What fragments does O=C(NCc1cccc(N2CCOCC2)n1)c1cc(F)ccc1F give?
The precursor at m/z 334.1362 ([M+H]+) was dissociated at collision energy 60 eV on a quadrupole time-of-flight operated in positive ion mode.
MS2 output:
MAJOR (>30%): 106.066, 113.020, 120.071, 132.069, 133.077, 141.017
MODERATE (5-30%): 77.039, 91.042, 92.050, 93.058, 119.067, 131.062, 147.093, 177.103
